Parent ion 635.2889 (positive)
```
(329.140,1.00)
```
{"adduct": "[2M+Na]+", "formula": "C15H19FN4O2", "precursor_ion": "C30H38F2N8NaO4+", "instrument": "Bruker timsTOF Pro 2", "collision_energy": "20/40/60 eV combined", "ccs": "233.2"}
